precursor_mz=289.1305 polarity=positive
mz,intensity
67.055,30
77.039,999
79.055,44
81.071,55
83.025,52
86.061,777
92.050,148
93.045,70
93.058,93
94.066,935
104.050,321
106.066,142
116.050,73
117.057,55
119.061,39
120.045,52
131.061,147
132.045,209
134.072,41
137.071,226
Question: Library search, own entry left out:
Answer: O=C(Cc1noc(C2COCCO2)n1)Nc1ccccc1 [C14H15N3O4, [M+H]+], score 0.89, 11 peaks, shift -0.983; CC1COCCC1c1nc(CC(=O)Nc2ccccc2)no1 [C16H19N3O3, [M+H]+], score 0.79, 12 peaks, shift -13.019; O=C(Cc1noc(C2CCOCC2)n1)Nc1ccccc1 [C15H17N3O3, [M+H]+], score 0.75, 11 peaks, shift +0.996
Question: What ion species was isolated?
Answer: [M+H]+
Question: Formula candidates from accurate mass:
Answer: C14H16N4O3 (+3.4 ppm), C14H16F4N2 (-6.0 ppm), C9H17ClN8O (+6.4 ppm), C11H17F5N2O (-10.0 ppm); 29 CHNOPSFCl formulas within 10 ppm
Question: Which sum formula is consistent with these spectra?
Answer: C14H16N4O3
Question: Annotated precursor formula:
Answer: C14H17N4O3+
Question: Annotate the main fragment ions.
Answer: 94.066 C6H8N+, 86.061 C4H8NO+, 77.039 C6H5+
Question: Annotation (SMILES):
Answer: O=C(Cc1noc(C2CNCCO2)n1)Nc1ccccc1
Question: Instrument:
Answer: Bruker timsTOF Pro 2
Question: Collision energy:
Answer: 60 eV
Question: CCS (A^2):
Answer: 169.3
